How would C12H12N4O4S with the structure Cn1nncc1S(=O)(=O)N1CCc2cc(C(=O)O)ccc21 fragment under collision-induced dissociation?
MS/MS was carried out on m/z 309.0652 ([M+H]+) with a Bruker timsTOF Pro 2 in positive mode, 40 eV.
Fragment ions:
30-100%:
144.0449 [C9H6NO+]; 118.0655 [C8H8N+]; 91.0548 [C7H7+]; 84.0559 [C3H6N3+]
5-30%:
163.0632 [C4H11N4OS+]; 162.0556 [C9H8NO2+]; 148.0179; 146.0605 [C9H8NO+]; 135.0445 [C8H7O2+]; 117.0574 [C8H7N+]; 116.0501 [C8H6N+]; 107.0492 [C7H7O+]
